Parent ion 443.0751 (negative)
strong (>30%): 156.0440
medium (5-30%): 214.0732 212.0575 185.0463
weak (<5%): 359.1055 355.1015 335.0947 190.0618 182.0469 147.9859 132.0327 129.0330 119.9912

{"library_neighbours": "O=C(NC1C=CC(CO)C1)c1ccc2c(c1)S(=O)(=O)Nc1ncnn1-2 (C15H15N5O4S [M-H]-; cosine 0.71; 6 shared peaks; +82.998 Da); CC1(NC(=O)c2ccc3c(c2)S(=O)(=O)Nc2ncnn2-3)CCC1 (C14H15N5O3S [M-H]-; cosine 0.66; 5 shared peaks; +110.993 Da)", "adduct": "[M-H]-", "neutral_mass": "444.0828", "candidate_formulas": "C16H15F3N6O4S (-0.9 ppm), C17H24F3O4PS2 (+4.1 ppm), C18H22ClFN4O2S2 (-7.4 ppm); 360 CHNOPSFCl formulas within 10 ppm", "formula": "C16H15F3N6O4S", "fragments": "214.0732 C10H8N5O-; 212.0575 C10H6N5O-", "smiles": "CN(C(=O)c1ccc2c(c1)S(=O)(=O)Nc1ncnn1-2)C1CCN(CC(F)(F)F)C1=O", "instrument": "Bruker timsTOF Pro 2", "collision_energy": "60 eV", "ccs": "196.0"}
